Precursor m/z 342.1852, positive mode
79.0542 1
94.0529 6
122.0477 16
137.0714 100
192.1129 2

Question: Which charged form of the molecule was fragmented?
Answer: [M+H]+
Question: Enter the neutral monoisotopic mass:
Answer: 341.1773
Question: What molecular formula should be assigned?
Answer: C16H27N3O3S
Question: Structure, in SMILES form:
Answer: CC(C)c1cc(C(=O)N(C)C2CCS(=O)(=O)C2)nn1C(C)(C)C
Question: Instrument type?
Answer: Bruker timsTOF Pro 2
Question: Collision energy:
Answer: 60 eV
Question: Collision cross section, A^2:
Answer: 181.9
